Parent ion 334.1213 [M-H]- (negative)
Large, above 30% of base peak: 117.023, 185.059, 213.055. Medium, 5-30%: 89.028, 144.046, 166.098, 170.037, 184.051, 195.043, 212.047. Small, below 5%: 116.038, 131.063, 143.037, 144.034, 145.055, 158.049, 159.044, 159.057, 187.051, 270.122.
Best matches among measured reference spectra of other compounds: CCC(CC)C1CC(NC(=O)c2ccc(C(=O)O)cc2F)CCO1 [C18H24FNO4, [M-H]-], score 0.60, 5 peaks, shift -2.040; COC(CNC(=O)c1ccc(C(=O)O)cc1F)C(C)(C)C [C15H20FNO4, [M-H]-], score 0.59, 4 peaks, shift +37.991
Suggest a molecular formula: C16H18FN3O4
What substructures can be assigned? carboxylic acid; amide; benzene ring; aryl fluoride
Assigned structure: CC(NC(=O)c1ccc(C(=O)O)cc1F)c1nc(C(C)(C)C)no1
Which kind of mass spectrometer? Bruker timsTOF Pro 2
Which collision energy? 40 eV
CCS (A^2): 194.3
